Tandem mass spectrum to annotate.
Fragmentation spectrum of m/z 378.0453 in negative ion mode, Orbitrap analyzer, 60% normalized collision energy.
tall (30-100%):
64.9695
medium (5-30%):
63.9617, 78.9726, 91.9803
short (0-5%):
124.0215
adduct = [M-H]-
formula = C15H16F3NO3S2
smiles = COC(CNS(=O)(=O)Cc1ccc(C(F)(F)F)cc1)c1ccsc1
